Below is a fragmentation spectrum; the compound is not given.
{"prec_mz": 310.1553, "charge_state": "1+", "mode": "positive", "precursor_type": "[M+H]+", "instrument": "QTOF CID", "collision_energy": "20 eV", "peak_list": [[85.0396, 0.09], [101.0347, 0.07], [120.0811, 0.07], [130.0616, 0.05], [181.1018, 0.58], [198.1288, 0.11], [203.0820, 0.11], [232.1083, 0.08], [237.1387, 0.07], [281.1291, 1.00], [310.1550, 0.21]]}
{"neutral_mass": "309.1477", "precursor_ion": "C18H20N3O2+", "formula": "C18H19N3O2", "smiles": "O=C1NCC(C(=O)NCC(c2ccccc2)c2ccccc2)N1"}
